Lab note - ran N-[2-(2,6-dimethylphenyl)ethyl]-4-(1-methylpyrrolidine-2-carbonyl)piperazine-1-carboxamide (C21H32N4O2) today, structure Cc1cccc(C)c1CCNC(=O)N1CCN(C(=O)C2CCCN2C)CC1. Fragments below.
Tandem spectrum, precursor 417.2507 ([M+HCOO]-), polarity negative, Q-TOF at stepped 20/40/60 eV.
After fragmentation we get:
| m/z | height % | ion |
| :-: | :-: | :-: |
| 371.245 | 87 | C21H31N4O2- |
| 196.145 | 100 | C10H18N3O- |
| 127.086 | 24 | C6H11N2O- |
CCS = 212.3
